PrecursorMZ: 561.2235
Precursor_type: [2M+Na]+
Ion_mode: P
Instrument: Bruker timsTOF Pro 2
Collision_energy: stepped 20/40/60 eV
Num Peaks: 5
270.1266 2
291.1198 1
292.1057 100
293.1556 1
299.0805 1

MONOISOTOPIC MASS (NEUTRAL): 269.1164
Give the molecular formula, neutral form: C15H15N3O2
Give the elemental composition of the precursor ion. C30H30N6NaO4+
